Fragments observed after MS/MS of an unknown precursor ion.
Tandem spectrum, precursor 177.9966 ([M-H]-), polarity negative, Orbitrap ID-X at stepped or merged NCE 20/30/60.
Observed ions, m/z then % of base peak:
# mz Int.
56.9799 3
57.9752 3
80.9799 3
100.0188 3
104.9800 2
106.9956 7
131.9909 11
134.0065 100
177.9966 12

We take [M-H]-, so the intact neutral weighs 177.9966 + 1.0073 = 179.0039 Da.
Tolerance 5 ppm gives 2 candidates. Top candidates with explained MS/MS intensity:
C8H5NO2S -1.2 ppm, 100%
C5H3F2NO4 +4.8 ppm, 0%
Fragments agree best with C8H5NO2S, which has 7 rings plus double bonds and a -1.2 ppm error.
With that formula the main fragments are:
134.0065 C7H4NS-, loss of carbon dioxide (CO2)
131.9909 C7H2NS-, loss of formic acid (or H2O + CO) (CH2O2)
Fragment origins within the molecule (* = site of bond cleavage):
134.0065 *c1ccc2cnsc2c1
131.9909 *c1ccc2cnsc2c1
Solution: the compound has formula C8H5NO2S and SMILES O=C(O)c1ccc2cnsc2c1.
